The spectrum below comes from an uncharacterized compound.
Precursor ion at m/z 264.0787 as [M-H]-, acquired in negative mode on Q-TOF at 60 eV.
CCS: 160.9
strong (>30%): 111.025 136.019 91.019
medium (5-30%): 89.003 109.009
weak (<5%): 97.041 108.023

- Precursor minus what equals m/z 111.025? C6H7N3O2
- What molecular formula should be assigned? C12H12FN3O3
- Structure, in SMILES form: C(CNC(=O)c1cc(F)ccc1O)c1nc(C)no1
